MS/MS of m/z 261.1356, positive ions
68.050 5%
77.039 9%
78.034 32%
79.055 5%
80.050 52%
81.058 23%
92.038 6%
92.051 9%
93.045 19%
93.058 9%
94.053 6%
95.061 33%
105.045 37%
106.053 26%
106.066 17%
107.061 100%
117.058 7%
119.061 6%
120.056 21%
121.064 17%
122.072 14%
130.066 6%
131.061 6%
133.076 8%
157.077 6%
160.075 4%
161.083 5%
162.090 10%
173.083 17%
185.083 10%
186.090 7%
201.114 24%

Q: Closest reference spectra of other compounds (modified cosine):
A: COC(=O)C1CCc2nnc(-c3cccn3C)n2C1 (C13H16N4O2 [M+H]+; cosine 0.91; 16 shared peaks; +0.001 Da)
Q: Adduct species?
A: [M+H]+
Q: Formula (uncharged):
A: C13H16N4O2
Q: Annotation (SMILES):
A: O(C)C(=O)C1CCn2c(nnc2-c2cccn2C)C1
Q: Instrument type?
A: Bruker timsTOF Pro 2
Q: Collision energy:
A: 60 eV
Q: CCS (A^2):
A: 158.5
